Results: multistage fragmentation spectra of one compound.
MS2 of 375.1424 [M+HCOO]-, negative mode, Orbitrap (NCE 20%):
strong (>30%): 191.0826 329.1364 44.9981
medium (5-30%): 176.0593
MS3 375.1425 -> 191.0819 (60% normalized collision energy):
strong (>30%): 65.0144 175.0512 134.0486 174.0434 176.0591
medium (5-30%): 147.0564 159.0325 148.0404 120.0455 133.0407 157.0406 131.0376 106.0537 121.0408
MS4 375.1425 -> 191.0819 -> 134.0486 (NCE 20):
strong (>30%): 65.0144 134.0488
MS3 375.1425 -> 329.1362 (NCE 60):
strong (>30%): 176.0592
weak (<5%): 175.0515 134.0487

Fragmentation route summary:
C16H19N6O5- -(C6H8N4O3)-> C10H11N2O2- -(C3H5O)-> C7H6N2O-
C16H19N6O5- -(CH2O2)-> C15H17N6O3-
Which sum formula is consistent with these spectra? C15H18N6O3. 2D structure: COc1cc2c(cc1NC(=O)NCc1cnn(C)n1)NC(=O)CC2.
